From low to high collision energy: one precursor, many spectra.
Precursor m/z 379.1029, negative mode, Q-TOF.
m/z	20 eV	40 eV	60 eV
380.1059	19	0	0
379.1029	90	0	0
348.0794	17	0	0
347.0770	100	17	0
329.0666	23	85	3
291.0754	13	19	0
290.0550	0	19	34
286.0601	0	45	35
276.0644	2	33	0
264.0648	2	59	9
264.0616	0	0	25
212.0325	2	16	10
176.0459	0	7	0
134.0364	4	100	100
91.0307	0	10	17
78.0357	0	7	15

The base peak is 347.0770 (C16H10F3N4O2-) when the collision energy is low and 134.0364 (C6H4N3O-) when it is high.
ADDUCT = [M-H]-
FRAGMENTS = 347.0770 C16H10F3N4O2-, 329.0666 C16H8F3N4O-, 212.0325 C10H5F3NO-, 134.0364 C6H4N3O-
FORMULA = C17H15F3N4O3
SMILES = FC(F)(F)c1cccc(C(COC)NC(=O)c2ccc3n[nH]c(=O)n3c2)c1
